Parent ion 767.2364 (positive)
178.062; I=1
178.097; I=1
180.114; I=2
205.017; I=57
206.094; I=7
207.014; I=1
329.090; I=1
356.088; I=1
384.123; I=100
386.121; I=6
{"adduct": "[2M+H]+", "neutral_mass": "383.1149", "formula": "C19H18ClN5O2", "smiles": "CCn1cnc2c(c1=O)CCN(C(=O)c1cnn(-c3cccc(Cl)c3)c1)C2", "instrument": "Bruker timsTOF Pro 2", "collision_energy": "60 eV", "ccs": "267.9"}
